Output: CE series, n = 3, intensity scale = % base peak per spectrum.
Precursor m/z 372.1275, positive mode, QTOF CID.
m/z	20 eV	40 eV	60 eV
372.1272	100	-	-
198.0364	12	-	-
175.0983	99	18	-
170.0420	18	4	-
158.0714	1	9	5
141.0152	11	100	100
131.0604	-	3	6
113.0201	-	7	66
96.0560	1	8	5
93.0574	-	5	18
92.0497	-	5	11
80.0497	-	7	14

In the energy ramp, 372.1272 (C18H16F2N5O2+) starts as the base peak and 141.0152 (C7H3F2O+) ends as it.
adduct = [M+H]+
fragments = 198.0364 C9H6F2NO2+; 175.0983 C9H11N4+; 170.0420 C8H6F2NO+; 141.0152 C7H3F2O+; 113.0201 C6H3F2+; 92.0497 C6H6N+; 80.0497 C5H6N+
formula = C18H15F2N5O2
name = 2-[(3,5-difluorophenyl)formamido]-N-{1-[(pyridin-4-yl)methyl]-1H-pyrazol-4-yl}acetamide
smiles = O=C(CNC(=O)c1cc(F)cc(F)c1)Nc1cnn(Cc2ccncc2)c1
